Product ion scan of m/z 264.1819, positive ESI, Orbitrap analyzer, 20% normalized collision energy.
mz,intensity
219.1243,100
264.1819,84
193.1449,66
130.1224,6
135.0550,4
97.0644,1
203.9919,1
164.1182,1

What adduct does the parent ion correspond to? [M+H]+. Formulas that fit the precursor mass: C13H21N5O (+0.1 ppm), C13H29NS2 (+1.8 ppm), C10H22FN5O2 (-4.3 ppm). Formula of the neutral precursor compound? C13H21N5O. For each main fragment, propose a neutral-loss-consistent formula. 219.1243 C11H15N4O+, 193.1449 C10H17N4+. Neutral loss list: C2H7N (dimethylamine or ethylamine) to 219.1243. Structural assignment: CCNC(=O)N1CCCC(c2nnc3n2CCC3)C1.
